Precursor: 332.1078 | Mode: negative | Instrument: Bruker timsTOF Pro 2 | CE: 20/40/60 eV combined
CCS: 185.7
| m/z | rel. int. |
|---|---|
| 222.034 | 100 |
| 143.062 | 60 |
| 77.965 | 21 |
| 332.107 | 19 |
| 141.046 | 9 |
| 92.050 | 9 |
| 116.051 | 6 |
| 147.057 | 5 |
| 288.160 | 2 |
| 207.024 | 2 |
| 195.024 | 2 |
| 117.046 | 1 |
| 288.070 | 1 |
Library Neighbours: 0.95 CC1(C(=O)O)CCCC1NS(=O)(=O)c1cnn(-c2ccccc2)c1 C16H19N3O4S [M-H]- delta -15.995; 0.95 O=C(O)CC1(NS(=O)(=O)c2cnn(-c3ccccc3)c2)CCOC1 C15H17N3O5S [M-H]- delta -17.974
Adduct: [M-H]-
Formula: C16H19N3O3S
Rdbe: 9
Groups: alcohol, sulfonamide, benzene ring, pyrazole
Smiles: O=S(=O)(NC1CC(O)C12CCC2)c1cnn(-c2ccccc2)c1
Name: N-{3-hydroxyspiro[3.3]heptan-1-yl}-1-phenyl-1H-pyrazole-4-sulfonamide
